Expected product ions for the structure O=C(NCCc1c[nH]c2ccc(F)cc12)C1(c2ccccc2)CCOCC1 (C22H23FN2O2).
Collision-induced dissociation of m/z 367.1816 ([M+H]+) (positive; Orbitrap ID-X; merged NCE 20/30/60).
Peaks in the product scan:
Masse 83.049 Int. 0.033
Masse 91.054 Int. 0.406
Masse 103.054 Int. 0.075
Masse 105.070 Int. 0.197
Masse 115.054 Int. 0.032
Masse 117.070 Int. 0.172
Masse 128.062 Int. 0.069
Masse 131.085 Int. 0.306
Masse 143.085 Int. 0.157
Masse 161.096 Int. 1.000
Masse 162.071 Int. 0.179
Masse 179.098 Int. 0.045
Masse 367.181 Int. 0.320
